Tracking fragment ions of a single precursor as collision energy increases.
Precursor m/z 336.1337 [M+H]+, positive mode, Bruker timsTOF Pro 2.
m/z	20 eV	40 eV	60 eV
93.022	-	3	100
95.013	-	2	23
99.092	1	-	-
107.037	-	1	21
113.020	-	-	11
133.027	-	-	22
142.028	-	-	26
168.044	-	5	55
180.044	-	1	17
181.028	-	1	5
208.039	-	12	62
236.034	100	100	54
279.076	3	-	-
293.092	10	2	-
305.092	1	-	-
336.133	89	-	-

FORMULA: C14H17F4N3O2
SMILES: CN1CCN(C(=O)c2ccc(OCC(F)(F)C(F)F)nc2)CC1
